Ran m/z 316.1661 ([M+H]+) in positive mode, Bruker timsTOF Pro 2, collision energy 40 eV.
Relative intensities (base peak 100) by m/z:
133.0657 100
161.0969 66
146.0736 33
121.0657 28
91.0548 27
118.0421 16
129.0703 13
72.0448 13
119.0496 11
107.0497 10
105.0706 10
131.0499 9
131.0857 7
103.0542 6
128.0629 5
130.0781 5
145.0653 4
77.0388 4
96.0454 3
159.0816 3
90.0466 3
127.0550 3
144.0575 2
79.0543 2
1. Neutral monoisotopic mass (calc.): 315.1583
2. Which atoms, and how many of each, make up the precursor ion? C17H22N3O3+
3. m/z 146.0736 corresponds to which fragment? C8H8N3+
4. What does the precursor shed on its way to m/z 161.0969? C6H9N3O2
5. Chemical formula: C17H21N3O3
6. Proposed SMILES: COc1cccc(C2(NC(=O)Nc3c(C)noc3C)CCC2)c1
7. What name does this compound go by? 1-(3,5-dimethyl-1,2-oxazol-4-yl)-3-[1-(3-methoxyphenyl)cyclobutyl]urea
